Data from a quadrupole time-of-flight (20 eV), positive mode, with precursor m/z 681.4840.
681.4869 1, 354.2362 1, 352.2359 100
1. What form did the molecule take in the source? [2M+Na]+
2. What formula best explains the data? C20H31N3O
3. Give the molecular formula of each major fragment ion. 352.2359 C20H31N3NaO+
